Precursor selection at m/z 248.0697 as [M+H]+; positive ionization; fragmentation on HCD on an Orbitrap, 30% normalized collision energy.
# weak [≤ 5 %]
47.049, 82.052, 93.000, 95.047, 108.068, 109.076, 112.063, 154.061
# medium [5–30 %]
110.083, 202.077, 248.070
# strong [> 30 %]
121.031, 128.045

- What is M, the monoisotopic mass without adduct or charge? 247.0627
- Chemical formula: C8H13N3O4S
- Precursor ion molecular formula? C8H14N3O4S+
- Identify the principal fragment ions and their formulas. 202.077 C8H14N2O2S+; 128.045 C4H6N3O2+; 121.031 C4H9O2S+; 110.083 C6H10N2+; 109.076 C6H9N2+; 82.052 C4H6N2+
- Sum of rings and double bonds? 4
- Which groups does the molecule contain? sulfone; nitro; imidazole
- Top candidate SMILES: CCS(=O)(=O)CCn1c([N+](=O)[O-])cnc1C
- Annotated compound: tinidazole
